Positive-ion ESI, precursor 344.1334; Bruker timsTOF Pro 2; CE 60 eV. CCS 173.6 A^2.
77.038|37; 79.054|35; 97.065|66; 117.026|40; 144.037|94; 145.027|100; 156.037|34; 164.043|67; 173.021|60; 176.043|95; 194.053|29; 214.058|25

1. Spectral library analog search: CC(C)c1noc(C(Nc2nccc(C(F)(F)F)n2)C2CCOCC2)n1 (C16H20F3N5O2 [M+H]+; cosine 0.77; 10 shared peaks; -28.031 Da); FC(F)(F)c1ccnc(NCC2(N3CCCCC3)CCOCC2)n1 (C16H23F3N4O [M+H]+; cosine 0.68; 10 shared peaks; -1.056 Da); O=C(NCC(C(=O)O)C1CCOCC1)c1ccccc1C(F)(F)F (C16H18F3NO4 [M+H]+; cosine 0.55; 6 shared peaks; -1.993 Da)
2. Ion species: [M+H]+
3. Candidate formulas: C10H22ClN5O6 (+0.8 ppm), C14H16F3N5O2 (+1.5 ppm), C11H25N3O5S2 (+7.5 ppm), C14H28Cl2NO2P (+7.7 ppm); 60 CHNOPSFCl formulas within 10 ppm
4. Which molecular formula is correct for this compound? C14H16F3N5O2
5. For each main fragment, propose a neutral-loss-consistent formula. 176.043 C6H5F3N3+, 164.043 C5H5F3N3+, 144.037 C5H4F2N3+
6. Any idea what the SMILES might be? Cc1noc(C(Nc2nccc(C(F)(F)F)n2)C2CCOCC2)n1
